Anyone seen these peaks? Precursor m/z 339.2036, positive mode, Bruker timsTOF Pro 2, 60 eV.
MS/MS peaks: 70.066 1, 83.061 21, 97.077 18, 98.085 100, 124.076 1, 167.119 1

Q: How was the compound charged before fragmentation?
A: [M+H]+
Q: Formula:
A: C16H26N4O4
Q: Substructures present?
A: carboxylic acid, tertiary amine, piperazine
Q: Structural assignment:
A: CC(C)Cc1noc(CN2CCN(C3(C(=O)O)CCOC3)CC2)n1
Q: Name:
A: 3-(4-{[3-(2-methylpropyl)-1,2,4-oxadiazol-5-yl]methyl}piperazin-1-yl)oxolane-3-carboxylic acid
